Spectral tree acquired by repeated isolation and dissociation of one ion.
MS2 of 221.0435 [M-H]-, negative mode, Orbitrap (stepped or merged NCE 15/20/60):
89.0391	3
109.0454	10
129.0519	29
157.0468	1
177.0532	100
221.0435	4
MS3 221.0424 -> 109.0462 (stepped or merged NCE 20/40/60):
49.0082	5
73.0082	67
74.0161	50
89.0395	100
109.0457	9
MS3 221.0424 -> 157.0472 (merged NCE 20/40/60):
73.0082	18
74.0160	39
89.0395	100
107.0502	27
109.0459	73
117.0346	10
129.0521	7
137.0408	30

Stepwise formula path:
C9H8F3O3- -(CHFO2)-> C8H7F2O-
Question: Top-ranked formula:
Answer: C9H9F3O3
Question: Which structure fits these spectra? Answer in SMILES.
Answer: CC(C)c1occ(C(F)(F)F)c1C(=O)O
Question: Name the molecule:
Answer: 2-(propan-2-yl)-4-(trifluoromethyl)furan-3-carboxylic acid
